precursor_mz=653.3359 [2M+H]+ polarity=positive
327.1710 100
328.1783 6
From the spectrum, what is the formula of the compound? C19H22N2O3
Proposed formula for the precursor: C38H45N4O6+
Fragment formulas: 327.1710 C19H23N2O3+
Instrument: Bruker timsTOF Pro 2
CE: 40 eV
CCS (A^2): 256.4
